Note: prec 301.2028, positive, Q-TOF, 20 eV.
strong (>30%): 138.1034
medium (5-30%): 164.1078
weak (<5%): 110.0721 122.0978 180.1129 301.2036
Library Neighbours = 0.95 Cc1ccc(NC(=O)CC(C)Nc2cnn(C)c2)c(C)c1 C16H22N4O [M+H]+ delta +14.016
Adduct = [M+H]+
Formula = C17H24N4O
Groups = amide; benzene ring; pyrazole
Smiles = CCn1cc(NC(C)CC(=O)Nc2cccc(C)c2C)cn1
